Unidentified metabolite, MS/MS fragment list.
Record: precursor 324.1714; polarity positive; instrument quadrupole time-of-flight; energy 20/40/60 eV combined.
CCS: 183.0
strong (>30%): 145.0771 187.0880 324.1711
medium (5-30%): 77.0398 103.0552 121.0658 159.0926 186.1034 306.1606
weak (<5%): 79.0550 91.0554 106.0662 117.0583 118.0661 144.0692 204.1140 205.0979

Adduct [M+H]+ -> M = 324.1714 - 1.0073 = 323.1641 Da
Exam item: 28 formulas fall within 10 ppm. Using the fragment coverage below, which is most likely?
C16H22FN3O3 -1.2 ppm, 92%
C19H21N3O2 +2.3 ppm, 100%
C14H22ClN7 +5.0 ppm, 92%
C12H18FN9O +7.1 ppm, 100%
C16H25N3O2S -8.1 ppm, 92%
Tie-break: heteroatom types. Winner C19H21N3O2 (+2.3 ppm, RDBE 11); runner-up C12H18FN9O needs more element kinds.
Formulas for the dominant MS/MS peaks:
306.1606 C19H20N3O+, loss of water (H2O)
187.0880 C11H11N2O+, loss of C8H11NO
186.1034 C11H12N3+, loss of C8H10O2
159.0926 C10H11N2+, loss of C9H11NO2
145.0771 C9H9N2+, loss of C10H13NO2
121.0658 C8H9O+, loss of C11H13N3O
103.0552 C8H7+, loss of C11H15N3O2
Fragment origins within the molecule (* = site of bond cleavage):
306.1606 *CC(NC(=O)CCc1nc2c(C)cccc2[nH]1)c1ccccc1
187.0880 *C(=O)CCc1nc2c(C)cccc2[nH]1
159.0926 *CCc1nc2c(C)cccc2[nH]1
145.0771 *Cc1nc2c(C)cccc2[nH]1
It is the C19H21N3O2 compound drawn as Cc1cccc2[nH]c(CCC(=O)NC(CO)c3ccccc3)nc12.
